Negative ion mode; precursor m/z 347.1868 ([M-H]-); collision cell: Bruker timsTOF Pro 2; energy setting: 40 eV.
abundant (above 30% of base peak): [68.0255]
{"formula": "C21H24N4O", "precursor_ion": "C21H23N4O-", "fragments": "68.0255 C2H2N3-", "smiles": "Cc1ccc(C(NC(=O)CCCn2cncn2)c2ccccc2)cc1C"}
